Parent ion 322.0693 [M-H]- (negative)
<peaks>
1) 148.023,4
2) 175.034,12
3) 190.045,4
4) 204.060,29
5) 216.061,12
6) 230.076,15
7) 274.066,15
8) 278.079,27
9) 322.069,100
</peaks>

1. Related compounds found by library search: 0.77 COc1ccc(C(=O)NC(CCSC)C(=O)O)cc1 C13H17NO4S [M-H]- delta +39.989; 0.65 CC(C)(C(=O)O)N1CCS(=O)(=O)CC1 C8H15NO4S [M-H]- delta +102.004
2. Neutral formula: C14H17N3O2S2
3. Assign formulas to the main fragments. 278.079 C13H16N3S2-, 274.066 C13H12N3O2S-, 204.060 C10H10N3S-
4. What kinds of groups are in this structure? carboxylic acid; thioether; thiophene; pyrimidine
5. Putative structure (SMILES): CSCCC(Nc1ncnc2sc3c(c12)CCC3)C(=O)O
6. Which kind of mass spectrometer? Bruker timsTOF Pro 2
7. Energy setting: 20/40/60 eV combined
8. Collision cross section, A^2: 178.7
